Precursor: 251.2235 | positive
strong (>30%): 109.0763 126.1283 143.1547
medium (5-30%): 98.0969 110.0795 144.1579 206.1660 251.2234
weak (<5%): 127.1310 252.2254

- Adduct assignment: [M+H]+
- Calculate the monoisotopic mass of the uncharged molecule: 250.2157
- So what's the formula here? C14H26N4
- Groups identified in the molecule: secondary amine; tertiary amine; pyrazole
- What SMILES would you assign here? Cc1n[nH]c(C)c1CNCC1(N(C)C)CCCC1
- Which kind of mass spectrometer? Bruker timsTOF Pro 2
- Collision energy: 20 eV
- CCS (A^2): 157.5
